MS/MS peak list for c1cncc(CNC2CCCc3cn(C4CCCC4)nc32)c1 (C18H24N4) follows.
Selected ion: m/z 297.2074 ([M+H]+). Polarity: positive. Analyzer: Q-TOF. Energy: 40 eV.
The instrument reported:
# over 30%
189.140, 121.077
# 5 to 30%
94.066
